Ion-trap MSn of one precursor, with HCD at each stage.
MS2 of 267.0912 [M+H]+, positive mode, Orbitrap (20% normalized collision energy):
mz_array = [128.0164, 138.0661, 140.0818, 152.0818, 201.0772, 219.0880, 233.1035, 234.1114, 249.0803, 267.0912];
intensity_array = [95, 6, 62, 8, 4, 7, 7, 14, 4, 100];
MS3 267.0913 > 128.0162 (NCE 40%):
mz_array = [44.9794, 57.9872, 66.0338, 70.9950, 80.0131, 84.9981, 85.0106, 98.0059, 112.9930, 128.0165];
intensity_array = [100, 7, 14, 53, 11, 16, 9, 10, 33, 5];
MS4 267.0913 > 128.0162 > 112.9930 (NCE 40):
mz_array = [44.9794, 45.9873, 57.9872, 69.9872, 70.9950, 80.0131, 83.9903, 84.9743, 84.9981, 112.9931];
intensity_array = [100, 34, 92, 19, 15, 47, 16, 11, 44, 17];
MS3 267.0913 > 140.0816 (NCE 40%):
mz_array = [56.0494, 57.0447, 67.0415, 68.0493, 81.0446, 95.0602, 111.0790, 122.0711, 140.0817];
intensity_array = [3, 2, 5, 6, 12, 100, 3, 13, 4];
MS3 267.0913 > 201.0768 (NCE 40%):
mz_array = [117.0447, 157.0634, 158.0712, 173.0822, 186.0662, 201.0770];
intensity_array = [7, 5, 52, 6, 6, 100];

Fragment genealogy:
C11H15N4O2S+ -(C6H9N3O)-> C5H6NOS+ -(CH3)-> C4H3NOS+
C11H15N4O2S+ -(C5H5NOS)-> C6H10N3O+
{"formula": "C11H14N4O2S", "smiles": "COc1cc(CN(C)c2nccc(CO)n2)sn1"}
